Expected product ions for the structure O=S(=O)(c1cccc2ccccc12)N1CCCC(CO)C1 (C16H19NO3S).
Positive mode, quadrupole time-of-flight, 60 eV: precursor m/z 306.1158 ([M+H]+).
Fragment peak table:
strong (>30%): 127.0547
medium (5-30%): 77.0391 126.0467
weak (<5%): 84.0815 96.0811 115.0549 155.0609
CCS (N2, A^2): 162.9
